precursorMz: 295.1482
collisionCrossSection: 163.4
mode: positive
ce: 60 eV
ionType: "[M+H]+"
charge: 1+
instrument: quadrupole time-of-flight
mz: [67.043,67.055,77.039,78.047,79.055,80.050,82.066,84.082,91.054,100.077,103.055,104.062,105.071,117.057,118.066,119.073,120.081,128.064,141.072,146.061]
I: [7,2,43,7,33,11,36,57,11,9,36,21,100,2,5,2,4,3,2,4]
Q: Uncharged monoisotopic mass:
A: 294.1402
Q: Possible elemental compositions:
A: C23H18 (+0.2 ppm), C15H22N2O2S (+2.5 ppm), C13H24FO4P (+4.4 ppm); 24 CHNOPSFCl formulas within 10 ppm
Q: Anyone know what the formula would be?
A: C15H22N2O2S
Q: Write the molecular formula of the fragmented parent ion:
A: C15H23N2O2S+
Q: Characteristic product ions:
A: 91.054 = benzyl/tropylium; 84.082 = tetrahydropyridinium (piperidine type); 77.039 = phenyl
Q: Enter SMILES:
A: CSCc1cccc(CNC(=O)N2CCCC(O)C2)c1
